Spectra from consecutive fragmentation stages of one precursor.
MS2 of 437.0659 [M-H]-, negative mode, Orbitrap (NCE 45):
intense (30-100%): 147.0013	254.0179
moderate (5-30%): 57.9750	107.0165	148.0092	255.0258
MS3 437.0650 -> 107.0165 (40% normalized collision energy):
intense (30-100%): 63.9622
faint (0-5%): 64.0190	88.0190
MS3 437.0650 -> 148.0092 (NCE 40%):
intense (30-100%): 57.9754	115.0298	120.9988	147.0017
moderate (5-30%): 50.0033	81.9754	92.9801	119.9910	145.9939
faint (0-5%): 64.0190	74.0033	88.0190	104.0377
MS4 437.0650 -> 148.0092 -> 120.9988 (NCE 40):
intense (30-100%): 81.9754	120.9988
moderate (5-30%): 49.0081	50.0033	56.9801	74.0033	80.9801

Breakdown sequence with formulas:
C19H21N2O4S3- -(C16H14N2O2S2)-> C3H7O2S-
C19H21N2O4S3- -(C12H17O4S2)-> C7H4N2S- -(CHN)-> C6H3NS-
What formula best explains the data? C19H22N2O4S3
Give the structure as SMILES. CCCS(=O)(=O)c1nc2ccc(NS(=O)(=O)Cc3cc(C)ccc3C)cc2s1
Best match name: 1-(2,5-DIMETHYLPHENYL)-N-[2-(PROPANE-1-SULFONYL)-1,3-BENZOTHIAZOL-6-YL]METHANESULFONAMIDE
